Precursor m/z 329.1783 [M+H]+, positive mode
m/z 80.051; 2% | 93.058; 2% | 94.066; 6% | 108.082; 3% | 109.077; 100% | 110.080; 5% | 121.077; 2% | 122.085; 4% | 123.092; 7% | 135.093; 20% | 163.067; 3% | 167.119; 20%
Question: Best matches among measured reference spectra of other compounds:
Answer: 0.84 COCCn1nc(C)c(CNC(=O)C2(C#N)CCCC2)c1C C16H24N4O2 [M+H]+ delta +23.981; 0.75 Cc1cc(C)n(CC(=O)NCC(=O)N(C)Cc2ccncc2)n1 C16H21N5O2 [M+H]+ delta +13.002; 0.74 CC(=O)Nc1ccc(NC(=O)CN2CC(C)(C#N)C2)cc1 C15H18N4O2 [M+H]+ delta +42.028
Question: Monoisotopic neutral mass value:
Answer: 328.1699
Question: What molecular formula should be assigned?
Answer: C18H21FN4O
Question: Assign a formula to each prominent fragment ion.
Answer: 167.119 C9H15N2O+, 163.067 C9H8FN2+
Question: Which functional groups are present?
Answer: methoxy, benzene ring, pyridine, pyrazole, aryl fluoride
Question: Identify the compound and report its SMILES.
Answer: COCCn1nc(C)c(CNc2ccnc3cc(F)ccc23)c1C
Question: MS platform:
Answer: Bruker timsTOF Pro 2
Question: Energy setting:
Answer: 60 eV
Question: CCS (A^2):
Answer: 183.8
